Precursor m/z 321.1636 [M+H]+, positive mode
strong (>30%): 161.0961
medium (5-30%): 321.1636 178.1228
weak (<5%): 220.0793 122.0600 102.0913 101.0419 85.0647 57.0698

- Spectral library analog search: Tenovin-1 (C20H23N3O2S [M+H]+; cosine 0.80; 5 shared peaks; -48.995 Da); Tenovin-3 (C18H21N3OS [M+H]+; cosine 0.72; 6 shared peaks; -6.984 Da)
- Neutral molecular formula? C17H24N2O2S
- Deduce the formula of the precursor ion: C17H25N2O2S+
- What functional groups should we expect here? amide; benzene ring
- Propose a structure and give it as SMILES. CC(C)(C)c1ccc(C(=O)NC(=S)NCC2CCCO2)cc1
- MS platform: Orbitrap ID-X
- CE: NCE 30%
